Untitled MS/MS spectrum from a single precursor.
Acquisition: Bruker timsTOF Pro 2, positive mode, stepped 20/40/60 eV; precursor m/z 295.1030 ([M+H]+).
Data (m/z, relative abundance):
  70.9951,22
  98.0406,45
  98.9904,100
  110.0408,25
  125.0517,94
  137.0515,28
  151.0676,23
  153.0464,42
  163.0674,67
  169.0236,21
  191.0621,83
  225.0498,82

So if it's [M+H]+, the molecule itself is 295.1030 - 1.0073 = 294.0957 Da.
The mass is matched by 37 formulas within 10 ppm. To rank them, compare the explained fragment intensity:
C13H15FN4OS +2.3 ppm, 100%
C15H13F3N2O -7.7 ppm, 64%
C13H12F2N4O2 +9.8 ppm, 64%
The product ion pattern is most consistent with C13H15FN4OS (mass error +2.3 ppm, RDBE 8).
Formulas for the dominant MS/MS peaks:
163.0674 C9H8FN2+, loss of C4H8N2OS
153.0464 C7H6FN2O+, loss of C6H10N2S
151.0676 C8H8FN2+, loss of C5H8N2OS
137.0515 C7H6FN2+, loss of C6H10N2OS
125.0517 C6H6FN2+, loss of C7H10N2OS
110.0408 C6H5FN+, loss of C7H11N3OS
For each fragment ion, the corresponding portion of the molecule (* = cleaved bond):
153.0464 *Nc1cc(F)ccc1NC(*)=O
125.0517 *Nc1ccc(F)cc1N*
Structure: Cc1nnsc1C(=O)Nc1ccc(F)cc1NC(C)C (C13H15FN4OS).
